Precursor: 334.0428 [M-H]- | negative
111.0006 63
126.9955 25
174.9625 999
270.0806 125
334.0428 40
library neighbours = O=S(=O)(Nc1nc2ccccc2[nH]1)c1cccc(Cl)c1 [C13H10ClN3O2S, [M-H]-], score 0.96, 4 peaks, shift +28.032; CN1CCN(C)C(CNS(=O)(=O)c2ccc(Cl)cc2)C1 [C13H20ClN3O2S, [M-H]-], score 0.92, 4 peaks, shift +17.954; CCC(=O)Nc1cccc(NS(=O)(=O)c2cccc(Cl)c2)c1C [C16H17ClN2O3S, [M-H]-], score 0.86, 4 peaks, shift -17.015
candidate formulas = C11H15FN3O4PS (-1.2 ppm), C15H14ClN3O2S (+1.6 ppm), C9H18FNO7S2 (-2.4 ppm); 48 CHNOPSFCl formulas within 5 ppm
formula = C15H14ClN3O2S
precursor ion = C15H13ClN3O2S-
fragments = 174.9625 C6H4ClO2S-, 111.0006 C6H4Cl-
rdbe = 10
groups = sulfonamide, benzene ring, imidazole, aryl chloride
smiles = Cc1cc2nc(NS(=O)(=O)c3ccc(Cl)cc3)[nH]c2cc1C
instrument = Orbitrap ID-X
collision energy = NCE 45%
